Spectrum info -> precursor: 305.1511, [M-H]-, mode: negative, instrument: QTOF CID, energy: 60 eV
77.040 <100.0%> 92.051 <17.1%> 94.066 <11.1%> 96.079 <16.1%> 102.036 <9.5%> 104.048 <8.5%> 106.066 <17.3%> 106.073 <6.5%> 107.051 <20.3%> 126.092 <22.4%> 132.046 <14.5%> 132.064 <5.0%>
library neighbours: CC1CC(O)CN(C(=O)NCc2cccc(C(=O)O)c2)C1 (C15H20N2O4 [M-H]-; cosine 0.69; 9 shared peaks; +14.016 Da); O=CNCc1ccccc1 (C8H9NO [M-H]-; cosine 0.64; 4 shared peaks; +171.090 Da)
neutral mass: 306.1580
formula: C16H22N2O4
fragments: 126.092 C7H12NO-; 107.051 C7H7O-; 106.066 C7H8N-; 92.051 C6H6N-; 77.040 C6H5-
smiles: COC1CCC(C)N(C(=O)NCc2cccc(C(=O)O)c2)C1
